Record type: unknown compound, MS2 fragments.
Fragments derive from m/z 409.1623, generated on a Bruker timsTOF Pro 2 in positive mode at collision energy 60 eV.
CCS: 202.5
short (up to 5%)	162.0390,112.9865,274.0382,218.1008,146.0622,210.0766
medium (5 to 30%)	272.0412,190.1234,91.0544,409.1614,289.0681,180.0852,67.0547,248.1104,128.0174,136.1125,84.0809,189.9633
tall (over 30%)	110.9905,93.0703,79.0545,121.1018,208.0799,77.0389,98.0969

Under [M+H]+, neutral M equals 409.1623 - 1.0073 = 408.1550 Da.
Mass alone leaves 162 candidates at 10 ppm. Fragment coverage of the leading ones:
C20H26ClFN4S -0.1 ppm, 99%
C17H29FN2O4S2 -0.6 ppm, 98%
C18H22F2N6OS +1.6 ppm, 99%
C20H28N2O3S2 +2.2 ppm, 99%
Equal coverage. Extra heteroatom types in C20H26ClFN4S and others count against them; C20H28N2O3S2 stands (+2.2 ppm, RDBE 8).
Working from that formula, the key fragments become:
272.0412 C11H14NO3S2+, loss of C9H15N
121.1018 C9H13+, loss of C11H16N2O3S2
110.9905 C5H3OS+, loss of C15H26N2O2S
98.0969 C6H12N+, loss of C14H17NO3S2
93.0703 C7H9+, loss of C13H20N2O3S2
79.0545 C6H7+, loss of C14H22N2O3S2
67.0547 C5H7+, loss of C15H22N2O3S2
Substructures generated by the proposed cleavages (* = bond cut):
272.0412 *C(=O)c1ccc(S(=O)(=O)N2CCC(C)CC2)s1
121.1018 *C1CC2CC(*)CC(C1)C2
110.9905 *C(=O)c1ccc(*)s1
98.0969 *N1CCC(C)CC1
Structure: CC1CCN(S(=O)(=O)c2ccc(C(=O)N3C4CC5CC(C4)CC3C5)s2)CC1 (C20H28N2O3S2).
Stereo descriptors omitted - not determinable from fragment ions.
